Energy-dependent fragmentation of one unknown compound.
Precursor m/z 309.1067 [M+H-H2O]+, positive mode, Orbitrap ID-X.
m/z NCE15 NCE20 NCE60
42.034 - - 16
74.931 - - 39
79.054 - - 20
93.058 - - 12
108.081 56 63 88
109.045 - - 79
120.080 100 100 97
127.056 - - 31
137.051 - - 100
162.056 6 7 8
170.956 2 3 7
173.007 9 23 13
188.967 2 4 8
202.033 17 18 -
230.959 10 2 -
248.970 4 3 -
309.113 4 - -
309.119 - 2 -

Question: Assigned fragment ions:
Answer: 202.033 C8H9FNO2S+, 173.007 C7H6FO2S+, 120.080 C8H10N+, 109.045 C7H6F+, 108.081 C7H10N+, 93.058 C6H7N+, 79.054 C6H7+, 42.034 C2H4N+
Question: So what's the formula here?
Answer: C15H19FN2O3S
Question: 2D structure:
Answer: Cc1cc(S(=O)(=O)NCCC(O)c2cccn2C)ccc1F
